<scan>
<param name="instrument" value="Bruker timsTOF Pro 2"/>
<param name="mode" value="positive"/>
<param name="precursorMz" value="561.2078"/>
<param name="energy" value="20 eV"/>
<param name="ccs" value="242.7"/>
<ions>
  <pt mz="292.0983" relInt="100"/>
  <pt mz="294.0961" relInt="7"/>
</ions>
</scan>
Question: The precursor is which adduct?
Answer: [2M+Na]+
Question: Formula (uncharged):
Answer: C13H19NO3S
